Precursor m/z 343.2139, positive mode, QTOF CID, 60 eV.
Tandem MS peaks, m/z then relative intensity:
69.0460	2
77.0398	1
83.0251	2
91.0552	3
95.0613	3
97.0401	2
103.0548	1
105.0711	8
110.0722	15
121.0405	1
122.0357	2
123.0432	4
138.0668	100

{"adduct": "[M+H]+", "formula": "C19H26N4O2", "smiles": "CCC(NC(=O)C(=O)Nc1cc(C)nn1C)C(C)(C)c1ccccc1"}
